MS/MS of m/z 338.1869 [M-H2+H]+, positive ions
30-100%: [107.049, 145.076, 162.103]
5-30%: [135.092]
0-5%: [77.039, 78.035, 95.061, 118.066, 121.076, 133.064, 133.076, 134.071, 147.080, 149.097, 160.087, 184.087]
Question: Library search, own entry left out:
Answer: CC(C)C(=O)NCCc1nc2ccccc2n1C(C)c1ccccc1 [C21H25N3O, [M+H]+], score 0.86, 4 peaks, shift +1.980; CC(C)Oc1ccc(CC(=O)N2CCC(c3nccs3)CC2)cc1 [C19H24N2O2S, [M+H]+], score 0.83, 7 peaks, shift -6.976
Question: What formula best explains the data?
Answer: C20H25N3O2
Question: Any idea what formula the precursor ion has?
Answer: C20H24N3O2+
Question: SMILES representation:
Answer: CC(C)Oc1ccc(CC(=O)NC2CCN(c3ccccn3)C2)cc1
Question: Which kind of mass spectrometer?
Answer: Bruker timsTOF Pro 2
Question: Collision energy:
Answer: 40 eV
Question: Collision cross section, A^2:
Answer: 196.5
